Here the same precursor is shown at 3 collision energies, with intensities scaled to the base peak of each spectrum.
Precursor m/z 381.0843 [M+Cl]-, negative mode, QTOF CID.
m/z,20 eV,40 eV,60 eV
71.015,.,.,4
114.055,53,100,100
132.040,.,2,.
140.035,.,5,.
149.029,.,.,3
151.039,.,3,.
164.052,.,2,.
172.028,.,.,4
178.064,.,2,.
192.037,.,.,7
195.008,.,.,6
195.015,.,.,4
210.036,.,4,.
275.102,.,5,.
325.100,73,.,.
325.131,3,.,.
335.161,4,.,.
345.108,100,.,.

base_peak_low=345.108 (C15H16F3N2O4-); base_peak_high=114.055 (C5H8NO2-)
fragments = 345.108 C15H16F3N2O4-, 325.100 C15H15F2N2O4-, 114.055 C5H8NO2-
formula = C15H17F3N2O4
smiles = COc1ccc(C(NC(=O)NC2CC(C(=O)O)C2)C(F)(F)F)cc1
name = 3-({[2,2,2-trifluoro-1-(4-methoxyphenyl)ethyl]carbamoyl}amino)cyclobutane-1-carboxylic acid
